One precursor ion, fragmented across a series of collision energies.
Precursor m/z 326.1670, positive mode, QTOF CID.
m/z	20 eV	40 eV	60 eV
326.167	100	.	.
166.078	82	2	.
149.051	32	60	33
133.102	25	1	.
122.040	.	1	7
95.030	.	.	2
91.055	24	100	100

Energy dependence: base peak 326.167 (C19H21FN3O+) at low CE -> 91.055 (C7H7+) at high CE.
{"adduct": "[M+H]+", "fragments": "166.078 C8H9FN3+; 149.051 C8H6FN2+; 133.102 C10H13+; 91.055 C7H7+", "formula": "C19H20FN3O", "smiles": "CCCC(C(=O)NCc1nc2cc(F)ccc2[nH]1)c1ccccc1"}
